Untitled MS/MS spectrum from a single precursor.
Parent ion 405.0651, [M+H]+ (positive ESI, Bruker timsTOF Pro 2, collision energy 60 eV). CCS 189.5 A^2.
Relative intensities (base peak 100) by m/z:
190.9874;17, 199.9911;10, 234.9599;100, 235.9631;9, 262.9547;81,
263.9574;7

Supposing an [M+H]+ ion, M works out to 405.0651 - 1.0073 = 404.0578 Da.
Elemental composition C17H16ClF3N2O2S (+1.3 ppm, RDBE 9), picked from 254 formulas within 10 ppm.
Here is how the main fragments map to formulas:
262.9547 C10H3ClF3OS+, loss of C7H14N2O
234.9599 C9H3ClF3S+, loss of C8H14N2O2
With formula C17H16ClF3N2O2S, the structure that explains the spectrum is NC(=O)CC1CCN(C(=O)c2sc3cc(C(F)(F)F)ccc3c2Cl)CC1.
